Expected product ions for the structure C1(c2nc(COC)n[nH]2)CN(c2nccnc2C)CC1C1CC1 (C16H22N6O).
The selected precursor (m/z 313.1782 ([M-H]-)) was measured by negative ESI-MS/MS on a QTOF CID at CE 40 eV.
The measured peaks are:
- 118.0420 (int. 6) <C6H4N3->
- 160.0883 (int. 5) <C9H10N3->
- 162.1042 (int. 44) <C9H12N3->
- 192.1141 (int. 94) <C10H14N3O->
- 213.0890 (int. 6) <C10H9N6->
- 282.1582 (int. 13) <C15H18N6->
- 313.1778 (int. 100) <C16H21N6O->
Ion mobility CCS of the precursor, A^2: 192.2
